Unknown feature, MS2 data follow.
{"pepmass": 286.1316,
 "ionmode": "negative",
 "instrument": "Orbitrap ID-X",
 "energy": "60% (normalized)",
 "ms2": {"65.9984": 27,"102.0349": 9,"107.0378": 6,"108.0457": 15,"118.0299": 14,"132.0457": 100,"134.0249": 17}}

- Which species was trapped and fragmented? [M-H]-
- Formula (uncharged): C14H17N5O2
- SMILES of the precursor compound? O=C(Nc1ccccc1O)c1cn(C2CCNCC2)nn1
